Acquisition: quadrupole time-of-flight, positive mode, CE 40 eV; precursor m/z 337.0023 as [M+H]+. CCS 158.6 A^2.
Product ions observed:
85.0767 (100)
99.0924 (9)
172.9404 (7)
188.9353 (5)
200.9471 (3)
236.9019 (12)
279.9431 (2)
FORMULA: C11H14BrFN2O2S
SMILES: CC1CNCCN1S(=O)(=O)c1c(F)cccc1Br
